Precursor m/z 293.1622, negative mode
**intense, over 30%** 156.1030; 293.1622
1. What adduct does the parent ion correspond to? [M-H]-
2. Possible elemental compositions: C14H22N4O3 (+1.0 ppm), C11H23FN4O4 (-2.9 ppm), C14H22F4N2 (-8.3 ppm), C12H21F3N4O (+9.3 ppm); 13 CHNOPSFCl formulas within 10 ppm
3. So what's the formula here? C14H22N4O3
4. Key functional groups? carboxylic acid, amide, piperidine
5. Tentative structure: O=C(O)CCC1CCCCN1C(=O)CCCn1cncn1
6. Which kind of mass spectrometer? Bruker timsTOF Pro 2
7. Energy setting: 20 eV
8. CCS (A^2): 168.7
